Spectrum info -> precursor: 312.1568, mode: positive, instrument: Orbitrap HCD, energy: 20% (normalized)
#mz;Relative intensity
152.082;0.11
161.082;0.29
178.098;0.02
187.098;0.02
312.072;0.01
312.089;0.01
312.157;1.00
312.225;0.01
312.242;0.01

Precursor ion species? [M+H]+
Which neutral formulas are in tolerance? C15H17N7O (+0.2 ppm), C13H27FNO2PS (+3.6 ppm), C10H17F4N7 (+4.4 ppm); 16 CHNOPSFCl formulas within 5 ppm
Best-fit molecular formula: C15H17N7O
Which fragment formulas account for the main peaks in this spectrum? 161.082 C8H9N4+, 152.082 C7H10N3O+
Functional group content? methoxy; piperazine; pyrimidine
Give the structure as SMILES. COc1ccnc(N2CCN(c3ncnc4[nH]ccc34)CC2)n1
